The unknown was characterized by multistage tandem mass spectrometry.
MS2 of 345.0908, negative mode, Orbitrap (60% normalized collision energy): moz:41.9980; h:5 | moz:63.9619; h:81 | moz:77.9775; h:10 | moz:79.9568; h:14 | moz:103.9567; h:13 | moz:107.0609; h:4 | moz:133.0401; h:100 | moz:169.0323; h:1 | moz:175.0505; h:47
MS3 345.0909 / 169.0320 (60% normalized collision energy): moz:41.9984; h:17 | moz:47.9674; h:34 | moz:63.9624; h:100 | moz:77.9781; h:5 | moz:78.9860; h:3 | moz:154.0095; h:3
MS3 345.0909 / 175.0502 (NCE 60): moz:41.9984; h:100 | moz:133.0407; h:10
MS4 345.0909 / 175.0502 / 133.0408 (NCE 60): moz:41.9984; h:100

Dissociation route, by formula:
C17H17N2O4S-, minus C9H8N2O2 gives C8H9O2S-
C17H17N2O4S-, minus C8H10O2S gives C9H7N2O2-, minus C2H2O gives C7H5N2O-
Adduct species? [M-H]-
What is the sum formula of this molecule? C17H18N2O4S
Putative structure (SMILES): CC(=O)Nc1cccc(NC(=O)CS(=O)(=O)Cc2ccccc2)c1
